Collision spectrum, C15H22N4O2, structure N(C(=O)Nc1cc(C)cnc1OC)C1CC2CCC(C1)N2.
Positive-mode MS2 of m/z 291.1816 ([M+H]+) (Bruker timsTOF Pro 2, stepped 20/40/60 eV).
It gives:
291.181	100
274.156	100
208.109	11
182.094	9
165.067	63
150.043	36
139.088	83
127.124	35
124.063	79
110.097	69
96.068	7
93.071	35
91.054	26
84.081	10
77.039	27
67.054	13
CCS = 177.9
